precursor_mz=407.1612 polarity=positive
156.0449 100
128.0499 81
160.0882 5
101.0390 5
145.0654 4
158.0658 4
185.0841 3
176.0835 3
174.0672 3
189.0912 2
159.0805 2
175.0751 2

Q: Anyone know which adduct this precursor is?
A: [M+H]+
Q: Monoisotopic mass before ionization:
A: 406.1529
Q: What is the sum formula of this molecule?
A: C23H22N2O5
Q: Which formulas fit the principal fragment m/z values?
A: 185.0841 C12H11NO+, 176.0835 C11H12O2+, 160.0882 C11H12O+, 156.0449 C10H6NO+, 145.0654 C10H9O+, 128.0499 C9H6N+, 101.0390 C8H5+
Q: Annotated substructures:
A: carboxylic acid, amide, methoxy, benzene ring, pyridine
Q: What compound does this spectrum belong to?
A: 2-[6,7-dimethoxy-2-(quinoline-8-carbonyl)-1,2,3,4-tetrahydroisoquinolin-1-yl]acetic acid
Q: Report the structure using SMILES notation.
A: c1(C(=O)N2CCc3cc(OC)c(OC)cc3C2CC(=O)O)cccc2cccnc12
Q: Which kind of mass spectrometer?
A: Bruker timsTOF Pro 2
Q: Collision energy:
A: 60 eV
Q: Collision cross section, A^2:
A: 197.9
